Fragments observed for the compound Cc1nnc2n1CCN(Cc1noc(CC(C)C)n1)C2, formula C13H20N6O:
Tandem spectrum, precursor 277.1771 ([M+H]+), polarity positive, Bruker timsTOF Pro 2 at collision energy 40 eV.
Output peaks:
(68.050; 0.08) (C4H6N+)
(70.065; 0.08) (C4H8N+)
(80.050; 0.13)
(81.045; 0.04) (C4H5N2+)
(81.057; 0.04)
(82.066; 0.11)
(94.066; 0.09)
(95.060; 0.39) (C5H7N2+)
(96.056; 0.10) (C4H6N3+)
(96.081; 0.21)
(97.064; 0.03)
(108.068; 0.11) (C6H8N2+)
(110.071; 0.23) (C5H8N3+)
(121.076; 0.08) (C7H9N2+)
(122.071; 0.11) (C6H8N3+)
(123.092; 1.00) (C7H11N2+)
(137.083; 0.12) (C6H9N4+)
(138.090; 0.24)
(151.099; 0.43) (C7H11N4+)
Ion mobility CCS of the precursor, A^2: 165.8
